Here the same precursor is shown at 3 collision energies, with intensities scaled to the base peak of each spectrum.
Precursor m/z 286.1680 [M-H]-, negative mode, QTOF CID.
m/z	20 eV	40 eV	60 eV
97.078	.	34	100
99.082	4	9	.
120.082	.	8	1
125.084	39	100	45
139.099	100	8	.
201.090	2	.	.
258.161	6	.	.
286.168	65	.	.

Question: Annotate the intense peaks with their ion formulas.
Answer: 139.099 C6H11N4-, 125.084 C5H9N4-
Question: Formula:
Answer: C15H21N5O
Question: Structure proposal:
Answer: CCc1ccc(NC(=O)Cn2nnnc2C(C)(C)C)cc1
